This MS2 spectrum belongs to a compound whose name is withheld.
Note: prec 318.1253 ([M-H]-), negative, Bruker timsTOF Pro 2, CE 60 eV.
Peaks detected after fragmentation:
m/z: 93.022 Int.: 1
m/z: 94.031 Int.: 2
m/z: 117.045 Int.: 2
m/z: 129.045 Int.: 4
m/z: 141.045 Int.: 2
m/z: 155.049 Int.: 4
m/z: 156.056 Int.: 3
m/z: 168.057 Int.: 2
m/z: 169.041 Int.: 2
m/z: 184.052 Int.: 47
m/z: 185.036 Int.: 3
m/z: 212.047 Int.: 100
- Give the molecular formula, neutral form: C19H17N3O2
- Structure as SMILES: n1ccc(NC(=O)c2ccc(OC(C)c3ccccc3)nc2)cc1
